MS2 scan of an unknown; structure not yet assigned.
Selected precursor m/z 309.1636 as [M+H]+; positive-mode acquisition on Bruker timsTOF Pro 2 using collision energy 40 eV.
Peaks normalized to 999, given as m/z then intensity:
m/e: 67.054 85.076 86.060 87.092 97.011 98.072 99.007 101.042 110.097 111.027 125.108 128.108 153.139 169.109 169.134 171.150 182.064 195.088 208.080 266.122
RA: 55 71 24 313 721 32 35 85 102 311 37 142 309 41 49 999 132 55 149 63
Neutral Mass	308.1558
Formula	C16H24N2O2S
Rdbe	6
Groups	amide; alcohol; tertiary amine; piperazine; thiophene
Smiles	O=C(CCc1ccsc1)N1CCN(C2CCCC2O)CC1
Name	1-[4-(2-hydroxycyclopentyl)piperazin-1-yl]-3-(thiophen-3-yl)propan-1-one
